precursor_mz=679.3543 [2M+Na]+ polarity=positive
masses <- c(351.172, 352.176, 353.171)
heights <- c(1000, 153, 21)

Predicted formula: C16H28N2O3S. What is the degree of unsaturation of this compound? 4. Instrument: Bruker timsTOF Pro 2. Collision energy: 60 eV. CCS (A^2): 258.8.
